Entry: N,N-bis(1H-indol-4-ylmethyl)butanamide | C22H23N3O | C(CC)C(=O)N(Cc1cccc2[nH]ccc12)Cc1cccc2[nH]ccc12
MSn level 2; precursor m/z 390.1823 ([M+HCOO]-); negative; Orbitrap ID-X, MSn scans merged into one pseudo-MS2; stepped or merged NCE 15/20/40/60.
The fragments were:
41.9984;5[CNO-]  44.9977;21  86.0609;13[C4H8NO-]  215.1186;100[C13H15N2O-]  344.1763;41[C22H22N3O-]
